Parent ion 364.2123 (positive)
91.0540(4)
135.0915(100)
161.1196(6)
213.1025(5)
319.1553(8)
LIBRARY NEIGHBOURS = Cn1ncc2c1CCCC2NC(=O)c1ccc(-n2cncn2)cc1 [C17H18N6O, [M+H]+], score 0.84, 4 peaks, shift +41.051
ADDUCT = [M+H]+
CANDIDATE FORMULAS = C13H29N7O3S (-0.6 ppm), C16H25F4N5 (+1.1 ppm), C20H29NO5 (+1.2 ppm), C10H27F2N7O5 (+2.3 ppm), C21H25N5O (-2.4 ppm); 16 CHNOPSFCl formulas within 5 ppm
FORMULA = C21H25N5O
PRECURSOR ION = C21H26N5O+
FRAGMENTS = 319.1553 C19H19N4O+, 213.1025 C13H13N2O+, 135.0915 C8H11N2+
DIAGNOSTIC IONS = 91.0540 = benzyl/tropylium
SMILES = Cn1cc2c(n1)CCCC2NC(=O)c1cnn(Cc2ccccc2)c1CC
INSTRUMENT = Orbitrap ID-X
COLLISION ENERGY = 30% (normalized)
